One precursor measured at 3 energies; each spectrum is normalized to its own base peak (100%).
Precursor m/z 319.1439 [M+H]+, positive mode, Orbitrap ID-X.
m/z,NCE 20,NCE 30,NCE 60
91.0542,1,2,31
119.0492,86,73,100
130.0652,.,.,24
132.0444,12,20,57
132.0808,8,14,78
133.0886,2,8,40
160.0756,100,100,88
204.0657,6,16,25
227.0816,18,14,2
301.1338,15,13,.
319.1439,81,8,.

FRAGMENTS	301.1338 C20H17N2O+; 227.0816 C13H11N2O2+; 160.0756 C10H10NO+; 133.0886 C9H11N+; 132.0808 C9H10N+; 132.0444 C8H6NO+; 130.0652 C9H8N+; 91.0542 C7H7+
FORMULA	C20H18N2O2
SMILES	Cc1ccc(-c2cc(C(=O)N3CCCc4ccccc43)no2)cc1
NAME	1-{[5-(4-methylphenyl)-3-isoxazolyl]carbonyl}-1,2,3,4-tetrahydroquinoline
